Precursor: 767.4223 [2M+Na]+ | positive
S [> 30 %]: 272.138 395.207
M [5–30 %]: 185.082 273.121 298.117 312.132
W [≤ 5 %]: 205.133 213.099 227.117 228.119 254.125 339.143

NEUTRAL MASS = 372.2161
FORMULA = C20H28N4O3
FRAGMENTS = 339.143 C16H20N4NaO3+, 272.138 C13H19N3NaO2+
SMILES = n1oc(NC(=O)CN(C)CC(=O)Nc2ccccc2CC)cc1C(C)(C)C
INSTRUMENT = Bruker timsTOF Pro 2
COLLISION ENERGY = 60 eV
CCS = 273.6
